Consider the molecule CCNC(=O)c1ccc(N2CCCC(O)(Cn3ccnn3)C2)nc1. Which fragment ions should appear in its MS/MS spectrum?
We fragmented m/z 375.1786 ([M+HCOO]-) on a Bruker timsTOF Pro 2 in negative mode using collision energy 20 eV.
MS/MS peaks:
375.181 41
330.102 2
329.174 67 C16H21N6O2-
329.162 27
246.125 100 C13H16N3O2-
229.097 5
68.025 12 C2H2N3-
Ion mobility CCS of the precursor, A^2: 202.3
